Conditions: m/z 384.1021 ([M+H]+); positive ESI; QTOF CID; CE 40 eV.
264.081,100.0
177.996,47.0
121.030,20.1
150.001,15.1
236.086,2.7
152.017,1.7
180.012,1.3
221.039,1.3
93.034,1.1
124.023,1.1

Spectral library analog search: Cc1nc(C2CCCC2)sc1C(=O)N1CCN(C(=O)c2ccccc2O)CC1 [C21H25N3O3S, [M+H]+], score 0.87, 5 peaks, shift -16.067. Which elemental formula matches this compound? C19H17N3O4S. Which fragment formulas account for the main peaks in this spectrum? 264.081 C12H14N3O2S+, 177.996 C8H4NO2S+, 150.001 C7H4NOS+, 121.030 C7H5O2+. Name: 2-{4-[2-(furan-2-yl)-1,3-thiazole-5-carbonyl]piperazine-1-carbonyl}phenol. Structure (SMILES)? O=C(c1cnc(-c2ccco2)s1)N1CCN(C(=O)c2ccccc2O)CC1.
